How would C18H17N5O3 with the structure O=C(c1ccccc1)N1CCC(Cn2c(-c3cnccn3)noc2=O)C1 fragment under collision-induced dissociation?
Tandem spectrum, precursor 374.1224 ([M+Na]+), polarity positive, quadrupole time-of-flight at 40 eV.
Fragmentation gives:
         m/z     Relative
=========================
    110.0605          100
    161.0038           10
    214.0821            8
    220.0659            9
